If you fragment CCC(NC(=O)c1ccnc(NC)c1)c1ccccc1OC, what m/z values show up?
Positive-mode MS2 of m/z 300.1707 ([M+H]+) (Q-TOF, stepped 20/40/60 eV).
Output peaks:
strong (above 30% of base peak): m/z 300.172 [C17H22N3O2+], 152.083 [C7H10N3O+]
medium (5-30%): m/z 121.065 [C8H9O+], 91.055 [C7H7+], 121.040 [C6H5N2O+], 107.061 [C6H7N2+], 137.059, 80.050 [C5H6N+], 109.076 [C6H9N2+], 108.068 [C6H8N2+], 78.034 [C5H4N+], 135.056 [C7H7N2O+], 150.067 [C7H8N3O+]
weak (below 5%): m/z 149.097 [C10H13O+], 94.053 [C5H6N2+], 93.045 [C5H5N2+], 124.087 [C6H10N3+]
CCS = 180.7
